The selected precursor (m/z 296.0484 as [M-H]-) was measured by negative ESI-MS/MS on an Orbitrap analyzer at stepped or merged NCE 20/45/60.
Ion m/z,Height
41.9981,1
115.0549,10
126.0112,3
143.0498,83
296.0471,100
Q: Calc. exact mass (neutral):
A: 297.0557
Q: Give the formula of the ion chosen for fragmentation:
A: C17H11ClNO2-
Q: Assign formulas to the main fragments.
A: 143.0498 C10H7O-, 115.0549 C9H7-
Q: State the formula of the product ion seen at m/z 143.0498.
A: C10H7O-
Q: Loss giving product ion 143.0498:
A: C7H4ClNO
Q: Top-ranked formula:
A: C17H12ClNO2
Q: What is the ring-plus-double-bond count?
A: 12
Q: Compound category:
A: Benzenoids > Naphthalenes > Naphthalenecarboxylic acids and derivatives
Q: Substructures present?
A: amide; phenol; benzene ring; aryl chloride
Q: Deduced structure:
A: c1(O)cc2ccccc2cc1C(=O)Nc1ccc(Cl)cc1
